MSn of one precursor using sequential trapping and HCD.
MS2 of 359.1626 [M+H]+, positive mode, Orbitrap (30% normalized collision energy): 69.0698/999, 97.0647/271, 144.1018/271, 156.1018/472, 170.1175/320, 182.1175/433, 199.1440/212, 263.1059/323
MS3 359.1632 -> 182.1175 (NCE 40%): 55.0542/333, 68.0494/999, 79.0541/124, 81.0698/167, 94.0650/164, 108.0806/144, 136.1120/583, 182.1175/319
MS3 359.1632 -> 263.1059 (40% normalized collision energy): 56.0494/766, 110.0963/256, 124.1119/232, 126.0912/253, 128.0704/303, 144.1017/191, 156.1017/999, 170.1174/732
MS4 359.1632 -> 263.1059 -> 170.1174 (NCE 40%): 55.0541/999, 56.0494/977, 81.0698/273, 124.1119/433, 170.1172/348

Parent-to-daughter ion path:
C16H27N2O5S+ -(C6H8O)-> C10H19N2O4S+
formula	C16H26N2O5S
smiles	CCC1C(C(=O)O)CCN1S(=O)(=O)C1CN(C(=O)C2CCCC2)C1
